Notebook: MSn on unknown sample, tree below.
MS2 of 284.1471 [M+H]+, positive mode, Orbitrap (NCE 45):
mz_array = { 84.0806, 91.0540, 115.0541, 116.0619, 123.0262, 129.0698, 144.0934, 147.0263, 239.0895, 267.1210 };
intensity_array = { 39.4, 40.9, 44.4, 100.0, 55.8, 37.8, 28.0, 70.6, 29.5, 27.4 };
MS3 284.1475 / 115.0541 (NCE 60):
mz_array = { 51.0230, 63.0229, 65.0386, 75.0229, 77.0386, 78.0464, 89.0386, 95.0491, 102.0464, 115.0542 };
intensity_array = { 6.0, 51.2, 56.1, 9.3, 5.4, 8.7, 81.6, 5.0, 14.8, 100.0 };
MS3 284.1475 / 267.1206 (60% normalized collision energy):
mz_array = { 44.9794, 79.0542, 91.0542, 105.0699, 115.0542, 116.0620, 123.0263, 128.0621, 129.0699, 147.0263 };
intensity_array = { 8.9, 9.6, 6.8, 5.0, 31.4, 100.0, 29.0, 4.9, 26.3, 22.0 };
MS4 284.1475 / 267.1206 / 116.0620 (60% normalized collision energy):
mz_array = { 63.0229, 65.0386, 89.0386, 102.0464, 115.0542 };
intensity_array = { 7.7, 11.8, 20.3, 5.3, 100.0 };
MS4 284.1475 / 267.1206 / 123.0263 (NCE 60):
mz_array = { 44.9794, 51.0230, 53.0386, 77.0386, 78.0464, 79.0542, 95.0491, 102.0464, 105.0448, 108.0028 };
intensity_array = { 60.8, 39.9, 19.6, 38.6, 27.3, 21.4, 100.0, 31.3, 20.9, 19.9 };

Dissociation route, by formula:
C18H22NS+, minus C9H15NS gives C9H7+
C18H22NS+, minus H3N gives C18H19S+, minus C9H11S gives C9H8+
C18H22NS+, minus H3N gives C18H19S+, minus C11H12 gives C7H7S+
Provide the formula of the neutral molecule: C18H21NS
Best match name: Tedatioxetine
Give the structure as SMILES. Cc1ccc(Sc2ccccc2C2CCNCC2)cc1
